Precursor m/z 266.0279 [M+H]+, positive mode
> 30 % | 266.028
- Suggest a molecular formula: C12H8FNO3S
- Instrument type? Orbitrap ID-X
- Energy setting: 20% (normalized)
